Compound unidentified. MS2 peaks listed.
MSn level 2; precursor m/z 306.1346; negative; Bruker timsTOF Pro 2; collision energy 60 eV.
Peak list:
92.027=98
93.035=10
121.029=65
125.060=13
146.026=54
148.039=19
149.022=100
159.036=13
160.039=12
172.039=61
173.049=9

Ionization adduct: [M-H]-. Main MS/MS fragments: 172.039 C10H6NO2-; 121.029 C7H5O2-; 92.027 C6H4O-. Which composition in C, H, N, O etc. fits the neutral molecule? C16H21NO5. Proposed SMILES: COc1ccc(C(=O)NC2(C(=O)O)CCCCC2)c(OC)c1.
